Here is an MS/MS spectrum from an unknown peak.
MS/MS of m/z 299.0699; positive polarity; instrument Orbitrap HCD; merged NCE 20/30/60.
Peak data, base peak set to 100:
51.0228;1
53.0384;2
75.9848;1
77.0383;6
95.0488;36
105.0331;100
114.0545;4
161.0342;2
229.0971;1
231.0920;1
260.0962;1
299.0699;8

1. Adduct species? [M+H]+
2. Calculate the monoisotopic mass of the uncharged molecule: 298.0623
3. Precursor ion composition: C12H15N2O5S+
4. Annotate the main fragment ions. 105.0331 C7H5O+, 77.0383 C6H5+
5. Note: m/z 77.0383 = C6H5+
6. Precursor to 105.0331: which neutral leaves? C5H10N2O4S
7. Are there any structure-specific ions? 105.0331 = benzoyl; 77.0383 = phenyl
8. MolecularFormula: C12H14N2O5S
9. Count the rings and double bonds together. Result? 7
10. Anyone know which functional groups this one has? carboxylic acid, amide, sulfonamide, benzene ring
11. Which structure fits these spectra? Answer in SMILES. c1(C(=O)N2CC(S(=O)(=O)NCC(=O)O)C2)ccccc1
